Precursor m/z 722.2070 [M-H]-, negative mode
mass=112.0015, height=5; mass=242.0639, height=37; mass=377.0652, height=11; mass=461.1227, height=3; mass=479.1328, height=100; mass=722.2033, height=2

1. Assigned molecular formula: C34H36F3NO13
2. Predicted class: Phenylpropanoids and polyketides > Anthracyclines
3. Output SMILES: c1(OC)cccc2c1C(=O)c1c(O)c3c(c(O)c1C2=O)CC(O)(C(=O)COC(=O)CCCC)CC3OC1CC(NC(=O)C(F)(F)F)C(O)C(C)O1
4. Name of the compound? Valrubicin
5. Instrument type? Orbitrap ID-X
6. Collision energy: NCE 15%
